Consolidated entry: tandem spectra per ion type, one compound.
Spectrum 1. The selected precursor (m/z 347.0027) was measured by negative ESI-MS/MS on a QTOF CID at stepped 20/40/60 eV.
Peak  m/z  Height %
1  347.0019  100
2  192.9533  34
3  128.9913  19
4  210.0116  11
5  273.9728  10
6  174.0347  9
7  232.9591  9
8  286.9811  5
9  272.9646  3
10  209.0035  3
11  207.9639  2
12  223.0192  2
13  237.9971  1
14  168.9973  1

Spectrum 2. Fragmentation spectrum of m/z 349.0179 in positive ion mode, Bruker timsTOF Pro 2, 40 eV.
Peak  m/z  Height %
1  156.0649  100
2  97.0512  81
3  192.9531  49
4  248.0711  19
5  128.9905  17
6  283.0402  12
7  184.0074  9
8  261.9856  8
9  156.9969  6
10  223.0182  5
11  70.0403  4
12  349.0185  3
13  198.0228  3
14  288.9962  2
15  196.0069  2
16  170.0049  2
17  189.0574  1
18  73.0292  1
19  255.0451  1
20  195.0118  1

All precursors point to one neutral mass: 348.0100 from 347.0027 as [M-H]-; 348.0106 from 349.0179 as [M+H]+.
Q: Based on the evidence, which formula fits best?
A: C11H10ClFN4O4S
Q: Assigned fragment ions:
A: from the [M-H]- precursor, 286.9811 C9H5ClFN4O2S-; 192.9533 C6H3ClFO2S-; 128.9913 C6H3ClF-
Q: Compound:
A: methyl 2-[3-(3-chloro-4-fluorobenzenesulfonamido)-1H-1,2,4-triazol-1-yl]acetate
Q: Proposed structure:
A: COC(=O)Cn1cnc(NS(=O)(=O)c2ccc(F)c(Cl)c2)n1
